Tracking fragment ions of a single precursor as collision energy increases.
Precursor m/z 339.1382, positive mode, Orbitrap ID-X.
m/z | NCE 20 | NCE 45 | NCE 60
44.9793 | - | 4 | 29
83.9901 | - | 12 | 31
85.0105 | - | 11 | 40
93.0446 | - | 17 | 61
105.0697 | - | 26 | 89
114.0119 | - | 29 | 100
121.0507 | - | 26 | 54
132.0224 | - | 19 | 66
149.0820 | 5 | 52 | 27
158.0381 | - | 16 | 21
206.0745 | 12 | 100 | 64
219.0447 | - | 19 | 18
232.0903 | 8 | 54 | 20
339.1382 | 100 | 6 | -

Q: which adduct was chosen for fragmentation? [M+H]+. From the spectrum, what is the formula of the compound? C17H18N6S. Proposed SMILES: CCn1nc(C)cc1-c1nn2c(Cc3ccccc3C)nnc2s1.
